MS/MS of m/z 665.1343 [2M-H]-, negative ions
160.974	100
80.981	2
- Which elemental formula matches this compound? C13H19NO5S2
- Major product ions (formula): 160.974 C5H5O2S2-
- Report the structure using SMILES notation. CC(C)CN(CCC(=O)O)C(=O)c1ccc(S(C)(=O)=O)s1
- Instrument: Bruker timsTOF Pro 2
- Collision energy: 60 eV
- Collision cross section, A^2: 243.7
